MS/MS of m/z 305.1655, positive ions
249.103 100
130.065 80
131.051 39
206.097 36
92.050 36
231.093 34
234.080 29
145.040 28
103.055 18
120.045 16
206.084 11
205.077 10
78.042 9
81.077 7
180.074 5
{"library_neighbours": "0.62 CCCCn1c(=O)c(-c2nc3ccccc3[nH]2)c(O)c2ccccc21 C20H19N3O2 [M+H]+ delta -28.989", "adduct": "[M+H-H2O]+", "neutral_mass": "322.1681", "formula": "C20H22N2O2", "smiles": "CCNC(=O)c1ccccc1NC(=O)c1ccc(C2CCC2)cc1", "instrument": "Bruker timsTOF Pro 2", "collision_energy": "60 eV", "ccs": "176.5"}
